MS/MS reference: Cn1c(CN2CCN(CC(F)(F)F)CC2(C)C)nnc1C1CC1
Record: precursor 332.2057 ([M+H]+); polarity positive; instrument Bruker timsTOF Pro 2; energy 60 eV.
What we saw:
**+++, 30-100%** 84.0814; 110.0215; 124.0372; 126.0530; 166.0830; 180.0998
**++, 5-30%** 83.0108; 96.0812; 98.0969; 106.0469; 112.0372; 124.0876; 165.0747; 167.0822; 178.0844; 194.1029
CCS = 180.1
